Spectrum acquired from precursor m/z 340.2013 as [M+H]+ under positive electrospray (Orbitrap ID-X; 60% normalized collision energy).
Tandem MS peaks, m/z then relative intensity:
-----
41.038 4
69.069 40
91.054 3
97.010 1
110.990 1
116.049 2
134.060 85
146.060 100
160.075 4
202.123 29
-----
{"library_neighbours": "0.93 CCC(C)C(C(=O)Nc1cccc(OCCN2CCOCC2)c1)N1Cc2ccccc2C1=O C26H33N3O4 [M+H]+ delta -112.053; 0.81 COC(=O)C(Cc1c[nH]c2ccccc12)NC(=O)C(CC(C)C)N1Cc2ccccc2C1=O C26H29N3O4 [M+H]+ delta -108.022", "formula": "C20H25N3O2", "rdbe": "10", "smiles": "CCC(C)C(C(=O)NCCn1cccc1)N1Cc2ccccc2C1=O", "name": "3-methyl-2-(1-oxo-1,3-dihydro-2H-isoindol-2-yl)-N-[2-(1H-pyrrol-1-yl)ethyl]pentanamide"}
